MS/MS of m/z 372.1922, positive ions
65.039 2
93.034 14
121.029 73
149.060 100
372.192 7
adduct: [M+H]+
formula: C20H25N3O4
groups: amide, methoxy, benzene ring, piperidine
smiles: CCOc1ccc(C(=O)N2CCC(OC)(c3nc(C4CC4)no3)CC2)cc1
name: 4-(3-cyclopropyl-1,2,4-oxadiazol-5-yl)-1-(4-ethoxybenzoyl)-4-methoxypiperidine
instrument: Bruker timsTOF Pro 2
collision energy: stepped 20/40/60 eV
ccs: 198.8
